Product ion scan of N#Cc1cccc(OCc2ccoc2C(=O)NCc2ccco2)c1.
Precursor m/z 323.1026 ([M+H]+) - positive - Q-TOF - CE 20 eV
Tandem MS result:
81.0337 100
119.0498 5
133.0660 3
136.0398 4
147.0452 8
161.0611 6
175.0396 82
204.0658 77
226.0501 32
Ion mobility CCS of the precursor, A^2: 180.7
